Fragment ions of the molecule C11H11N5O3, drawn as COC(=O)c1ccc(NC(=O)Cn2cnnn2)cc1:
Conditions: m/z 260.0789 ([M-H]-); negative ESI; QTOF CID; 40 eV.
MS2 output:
strong (>30%): 91.0434 135.0327 150.0565
weak (<5%): 175.0529
